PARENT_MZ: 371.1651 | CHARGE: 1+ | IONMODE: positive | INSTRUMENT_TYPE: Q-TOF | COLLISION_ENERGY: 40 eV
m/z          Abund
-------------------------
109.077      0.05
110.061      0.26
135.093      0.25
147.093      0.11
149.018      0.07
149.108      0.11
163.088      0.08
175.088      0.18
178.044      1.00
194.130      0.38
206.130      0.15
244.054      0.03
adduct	[M+H]+
candidate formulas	C18H22N6OS (+0.7 ppm), C13H25F2N4O4P (-0.9 ppm), C17H29ClF2O2S (+9.0 ppm); 84 CHNOPSFCl formulas within 10 ppm
formula	C18H22N6OS
precursor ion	C18H23N6OS+
smiles	Cc1cc2c(NCC3CC(=O)N(C)C3c3cnn(C)c3C)ncnc2s1
